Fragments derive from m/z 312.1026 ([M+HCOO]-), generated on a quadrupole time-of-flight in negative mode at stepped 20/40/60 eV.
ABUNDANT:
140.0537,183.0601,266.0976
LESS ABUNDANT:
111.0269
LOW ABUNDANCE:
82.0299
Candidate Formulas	C12H14F5N (-0.9 ppm), C12H17N3O2S (+0.9 ppm), C9H15F6NO (-5.2 ppm), C9H16ClF2N5 (-6.9 ppm), C12H14FN3O3 (+9.3 ppm); 20 CHNOPSFCl formulas within 10 ppm
Formula	C12H17N3O2S
Fragments	266.0976 C12H16N3O2S-, 183.0601 C8H11N2OS-, 140.0537 C7H10NS-, 111.0269 C6H7S-, 82.0299 C4H4NO-
Smiles	N1CC(NC(=O)NCc2ccc(CC)s2)CC1=O
Name	3-[(5-ethylthiophen-2-yl)methyl]-1-(5-oxopyrrolidin-3-yl)urea
